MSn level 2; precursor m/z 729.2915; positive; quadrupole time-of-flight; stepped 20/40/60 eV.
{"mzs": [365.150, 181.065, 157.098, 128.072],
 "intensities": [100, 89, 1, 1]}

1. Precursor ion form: [2M+H]+
2. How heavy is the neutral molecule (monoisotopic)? 364.1423
3. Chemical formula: C21H20N2O4
4. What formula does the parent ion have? C42H41N4O8+
5. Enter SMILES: O=C(C1c2ccccc2Oc2ccccc21)N1CC2(CC(O)CNC2=O)C1
